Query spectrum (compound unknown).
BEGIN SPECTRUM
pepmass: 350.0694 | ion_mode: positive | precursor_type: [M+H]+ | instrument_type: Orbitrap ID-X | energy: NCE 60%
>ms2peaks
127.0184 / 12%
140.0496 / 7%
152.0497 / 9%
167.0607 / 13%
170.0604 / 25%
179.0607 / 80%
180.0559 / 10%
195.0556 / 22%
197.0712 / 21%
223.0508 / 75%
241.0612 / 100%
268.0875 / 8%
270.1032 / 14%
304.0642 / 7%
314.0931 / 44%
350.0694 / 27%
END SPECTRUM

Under [M+H]+, neutral M equals 350.0694 - 1.0073 = 349.0621 Da.
Exam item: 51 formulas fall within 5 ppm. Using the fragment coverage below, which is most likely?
C10H14ClFN7O2P +0.6 ppm, 100%
C19H12ClN3O2 +0.9 ppm, 100%
C18H12N3O3P +1.4 ppm, 90%
C9H10ClF2N9O2 +2.1 ppm, 100%
Fragment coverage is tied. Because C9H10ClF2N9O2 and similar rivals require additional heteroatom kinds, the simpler C19H12ClN3O2 is chosen (+0.9 ppm; RDBE 15).
My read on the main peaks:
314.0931 C19H12N3O2+, loss of hydrogen chloride (ClH)
223.0508 C13H7N2O2+, loss of C6H6ClN
197.0712 C12H9N2O+, loss of C7H4ClNO
195.0556 C12H7N2O+, loss of C7H6ClNO
179.0607 C12H7N2+, loss of C7H6ClNO2
Observed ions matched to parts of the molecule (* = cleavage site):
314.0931 *c1cccc(Nc2nc3cc(C(=O)O)ccc3c3cnccc23)c1
223.0508 *c1nc2cc(C(=O)O)ccc2c2cnccc12
179.0607 *c1ccc2c(c1)nc(*)c1ccncc12
Any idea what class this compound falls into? Naphthyridines
Annotated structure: Silmitasertib (C19H12ClN3O2), O=C(O)c1ccc2c(c1)nc(Nc1cccc(Cl)c1)c1ccncc12
